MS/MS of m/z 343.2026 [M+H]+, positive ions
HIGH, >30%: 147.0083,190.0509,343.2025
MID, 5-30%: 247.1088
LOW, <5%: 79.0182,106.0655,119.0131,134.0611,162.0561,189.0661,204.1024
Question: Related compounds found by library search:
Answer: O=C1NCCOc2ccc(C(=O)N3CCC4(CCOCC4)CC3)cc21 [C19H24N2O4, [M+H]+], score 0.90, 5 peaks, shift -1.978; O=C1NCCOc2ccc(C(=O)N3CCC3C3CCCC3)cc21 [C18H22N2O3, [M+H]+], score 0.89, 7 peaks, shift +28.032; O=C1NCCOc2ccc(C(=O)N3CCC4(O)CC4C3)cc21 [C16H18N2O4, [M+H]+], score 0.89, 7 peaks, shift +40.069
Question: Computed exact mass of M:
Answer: 342.1943
Question: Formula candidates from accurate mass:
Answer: C15H29F3N2OS (+0.2 ppm), C19H31ClO3 (-2.5 ppm), C11H28FN6O3P (+2.5 ppm), C20H26N2O3 (+2.9 ppm), C15H24F2N6O (-7.7 ppm); 39 CHNOPSFCl formulas within 10 ppm
Question: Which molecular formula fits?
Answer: C20H26N2O3
Question: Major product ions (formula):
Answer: 247.1088 C13H15N2O3+, 190.0509 C10H8NO3+, 147.0083 C8H3O3+
Question: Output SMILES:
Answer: C=CCN(CC1CCCCC1)C(=O)c1ccc2c(c1)C(=O)NCCO2
Question: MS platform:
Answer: Bruker timsTOF Pro 2
Question: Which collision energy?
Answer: stepped 20/40/60 eV
Question: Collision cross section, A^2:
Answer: 187.2
